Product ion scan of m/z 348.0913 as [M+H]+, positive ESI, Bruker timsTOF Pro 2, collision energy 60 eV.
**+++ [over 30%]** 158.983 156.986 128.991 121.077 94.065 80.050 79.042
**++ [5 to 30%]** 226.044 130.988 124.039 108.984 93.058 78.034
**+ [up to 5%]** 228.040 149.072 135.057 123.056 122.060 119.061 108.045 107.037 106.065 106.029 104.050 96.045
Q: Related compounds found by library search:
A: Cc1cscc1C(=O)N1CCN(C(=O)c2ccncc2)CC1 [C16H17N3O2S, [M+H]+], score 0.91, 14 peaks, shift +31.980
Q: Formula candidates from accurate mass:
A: C17H15ClFN3O2 (+1.0 ppm), C17H18ClN3OS (-5.4 ppm), C13H11ClFN9 (+8.7 ppm); 79 CHNOPSFCl formulas within 10 ppm
Q: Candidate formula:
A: C17H15ClFN3O2
Q: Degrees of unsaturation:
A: 11
Q: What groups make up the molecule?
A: amide; benzene ring; pyridine; piperazine; aryl fluoride; aryl chloride
Q: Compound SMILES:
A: O=C(c1ccncc1)N1CCN(C(=O)c2ccc(F)c(Cl)c2)CC1
